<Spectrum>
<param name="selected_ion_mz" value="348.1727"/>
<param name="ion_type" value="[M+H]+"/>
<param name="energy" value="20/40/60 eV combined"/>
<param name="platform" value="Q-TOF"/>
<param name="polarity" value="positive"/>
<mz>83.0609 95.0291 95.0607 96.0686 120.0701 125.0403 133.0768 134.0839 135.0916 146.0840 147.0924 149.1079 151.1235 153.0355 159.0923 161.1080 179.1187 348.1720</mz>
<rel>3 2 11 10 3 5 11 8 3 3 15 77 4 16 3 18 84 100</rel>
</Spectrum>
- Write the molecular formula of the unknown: C18H22FN3O3
- Structure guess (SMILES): COc1cc(C(=O)NC(c2nccn2C)C2CCOCC2)ccc1F
